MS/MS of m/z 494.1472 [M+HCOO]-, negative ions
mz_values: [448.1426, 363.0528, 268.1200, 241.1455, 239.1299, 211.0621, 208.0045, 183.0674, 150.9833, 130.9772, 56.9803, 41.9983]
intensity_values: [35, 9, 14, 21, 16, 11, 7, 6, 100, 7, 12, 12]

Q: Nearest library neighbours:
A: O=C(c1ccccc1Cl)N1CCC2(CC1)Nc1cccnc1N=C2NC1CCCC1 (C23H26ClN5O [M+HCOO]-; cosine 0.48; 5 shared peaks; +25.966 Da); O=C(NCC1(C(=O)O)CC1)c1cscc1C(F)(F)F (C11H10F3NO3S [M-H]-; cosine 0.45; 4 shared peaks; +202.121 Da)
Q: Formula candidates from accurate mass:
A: C13H26F2N5O8P (+0.6 ppm), C21H22F3N5OS (-1.6 ppm), C23H26ClF2N3S (-3.1 ppm), C16H17F6N9 (-4.7 ppm), C10H25ClF5N9OS (-4.8 ppm); 111 CHNOPSFCl formulas within 5 ppm
Q: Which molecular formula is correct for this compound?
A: C21H22F3N5OS
Q: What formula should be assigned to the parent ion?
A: C22H23F3N5O3S-
Q: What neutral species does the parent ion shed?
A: CH2O2 (formic acid from the adduct) to 448.1426
Q: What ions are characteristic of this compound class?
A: 41.9983 = cyanate
Q: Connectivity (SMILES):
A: O=C(c1ccc(C(F)(F)F)s1)N1CCC2(C1)Nc1cccnc1N=C2NC1CCCC1
Q: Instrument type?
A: Orbitrap ID-X, MSn scans merged into one pseudo-MS2
Q: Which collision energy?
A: stepped or merged NCE 15/20/40/60
